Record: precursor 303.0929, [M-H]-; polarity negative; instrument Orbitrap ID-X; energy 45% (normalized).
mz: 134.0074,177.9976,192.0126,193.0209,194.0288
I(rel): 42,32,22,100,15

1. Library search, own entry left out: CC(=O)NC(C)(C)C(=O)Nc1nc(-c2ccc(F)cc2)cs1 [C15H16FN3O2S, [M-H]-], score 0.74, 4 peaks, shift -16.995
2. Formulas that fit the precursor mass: C22H12N2 (+0.4 ppm), C11H23ClFO4P (-1.6 ppm), C12H10F2N8 (+1.7 ppm), C14H16N4O2S (+2.6 ppm), C13H21ClN2O2S (-3.5 ppm); 26 CHNOPSFCl formulas within 5 ppm
3. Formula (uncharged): C14H16N4O2S
4. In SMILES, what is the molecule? s1c(CNCCn2ccnc2)cc2cc(C(=O)OC)[nH]c12
